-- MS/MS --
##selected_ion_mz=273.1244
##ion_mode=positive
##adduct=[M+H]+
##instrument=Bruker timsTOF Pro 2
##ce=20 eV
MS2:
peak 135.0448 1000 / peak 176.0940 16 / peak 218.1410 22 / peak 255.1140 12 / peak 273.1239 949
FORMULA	C15H16N2O3
SMILES	CC(C)c1cc(=O)n(Cc2cccc(C(=O)O)c2)cn1
